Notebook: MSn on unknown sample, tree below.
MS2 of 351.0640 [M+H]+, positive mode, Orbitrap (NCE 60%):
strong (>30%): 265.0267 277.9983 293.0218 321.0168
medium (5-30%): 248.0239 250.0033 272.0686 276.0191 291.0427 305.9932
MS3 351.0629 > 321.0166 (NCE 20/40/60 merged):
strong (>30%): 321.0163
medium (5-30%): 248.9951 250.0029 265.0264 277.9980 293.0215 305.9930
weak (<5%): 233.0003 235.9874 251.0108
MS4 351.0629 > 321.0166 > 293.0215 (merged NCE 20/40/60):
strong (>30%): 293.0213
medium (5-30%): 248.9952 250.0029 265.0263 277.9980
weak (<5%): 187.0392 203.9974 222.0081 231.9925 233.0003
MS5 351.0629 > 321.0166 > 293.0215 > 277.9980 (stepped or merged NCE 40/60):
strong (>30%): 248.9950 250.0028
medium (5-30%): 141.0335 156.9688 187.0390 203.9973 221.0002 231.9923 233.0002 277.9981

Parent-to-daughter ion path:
C17H16ClO6+ -(C2H6)-> C15H10ClO6+ -(CO)-> C14H10ClO5+ -(CH3)-> C13H7ClO5+
{"formula": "C17H15ClO6", "np_class": "Polyketides; Aromatic polyketides", "name": "Dehydrogriseofulvin", "smiles": "COC1=CC(=O)C=C(C)C12Oc1c(Cl)c(OC)cc(OC)c1C2=O"}
